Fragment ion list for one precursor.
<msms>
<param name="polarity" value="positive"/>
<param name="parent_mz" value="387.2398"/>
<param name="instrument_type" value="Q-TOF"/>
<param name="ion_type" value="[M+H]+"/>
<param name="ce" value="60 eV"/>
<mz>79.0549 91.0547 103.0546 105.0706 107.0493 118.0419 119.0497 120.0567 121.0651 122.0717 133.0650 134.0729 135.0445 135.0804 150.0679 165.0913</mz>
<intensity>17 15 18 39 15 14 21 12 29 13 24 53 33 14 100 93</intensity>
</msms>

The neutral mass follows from [M+H]+ as 387.2398 - 1.0073 = 386.2325 Da.
Formula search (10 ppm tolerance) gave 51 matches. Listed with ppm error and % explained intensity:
C14H30N10OS +0.1 ppm, 100%
C18H31FN4O4 -1.1 ppm, 100%
C21H30N4O3 +1.9 ppm, 100%
C19H35N2O4P -2.4 ppm, 100%
C16H31ClN8O +4.1 ppm, 100%
Rather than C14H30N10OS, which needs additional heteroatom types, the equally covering C21H30N4O3 is selected (+1.9 ppm, RDBE 9).
The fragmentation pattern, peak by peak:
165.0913 C10H13O2+, loss of C11H18N4O
150.0679 C7H8N3O+, loss of C14H23NO2
135.0445 C8H7O2+, loss of C13H24N4O
134.0729 C7H8N3+, loss of C14H23NO3
133.0650 C9H9O+, loss of C12H22N4O2
121.0651 C8H9O+, loss of C13H22N4O2
119.0497 C8H7O+, loss of C13H24N4O2
105.0706 C8H9+, loss of C13H22N4O3
103.0546 C8H7+, loss of C13H24N4O3
Fragment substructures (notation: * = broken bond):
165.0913 *C(C)c1ccc(OC)c(OC)c1
135.0445 *c1ccc(OC)c(OC)c1
Candidate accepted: CCn1ccnc(N2CCC(NC(C)c3ccc(OC)c(OC)c3)CC2)c1=O, C21H30N4O3.
